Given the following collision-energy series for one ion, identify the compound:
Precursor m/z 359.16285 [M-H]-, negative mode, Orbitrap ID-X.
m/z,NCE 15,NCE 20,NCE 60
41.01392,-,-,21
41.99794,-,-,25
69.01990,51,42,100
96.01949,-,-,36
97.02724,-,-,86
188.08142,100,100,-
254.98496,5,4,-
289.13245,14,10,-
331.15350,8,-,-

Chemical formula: C20H20N6O
Proposed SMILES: C(CNC(=O)C(Cn1cnnn1)c1ccccc1)c1c[nH]c2ccccc12
